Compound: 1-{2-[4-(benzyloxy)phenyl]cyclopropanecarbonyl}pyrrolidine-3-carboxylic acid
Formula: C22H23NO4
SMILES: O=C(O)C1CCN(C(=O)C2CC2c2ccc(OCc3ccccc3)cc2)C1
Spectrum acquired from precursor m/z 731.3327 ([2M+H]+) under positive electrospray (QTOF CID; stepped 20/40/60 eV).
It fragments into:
s (above 30% of base peak): [91.0543 [C7H7+]; 366.1700 [C22H24NO4+]]
m (5-30%): [116.0711 [C5H10NO2+]]
w (below 5%): [173.0603 [C11H9O2+]; 251.1068 [C17H15O2+]]
Ion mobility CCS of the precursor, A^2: 263.4
